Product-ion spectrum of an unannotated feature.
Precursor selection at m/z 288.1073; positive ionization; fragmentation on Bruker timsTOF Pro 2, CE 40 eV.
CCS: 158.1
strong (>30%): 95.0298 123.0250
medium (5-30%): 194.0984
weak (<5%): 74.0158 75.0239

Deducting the [M+H]+ adduct from the precursor gives 288.1073 - 1.0073 = 287.1000 Da.
10 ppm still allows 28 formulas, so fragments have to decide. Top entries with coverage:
C13H16ClF2N3 -0.2 ppm, 100%
C8H13F4N5O2 -1.8 ppm, 100%
C11H12F3N5O +2.2 ppm, 100%
C13H18FNO3S +3.1 ppm, 100%
C11H15F2N5S -5.6 ppm, 100%
No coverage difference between C13H18FNO3S and C13H16ClF2N3 was observed; formula = C13H18FNO3S (+3.1 ppm, RDBE 5).
Proposed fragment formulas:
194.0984 C11H13FNO+, loss of C2H6O2S
123.0250 C7H4FO+, loss of C6H15NO2S
95.0298 C6H4F+, loss of C7H15NO3S
Possible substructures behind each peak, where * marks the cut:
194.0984 *CC(C)N(C)C(=O)c1cccc(F)c1
123.0250 *C(=O)c1cccc(F)c1
95.0298 *c1cccc(F)c1
Answer: C13H18FNO3S, c1c(F)cccc1C(=O)N(C)C(C)CS(=O)(=O)CC
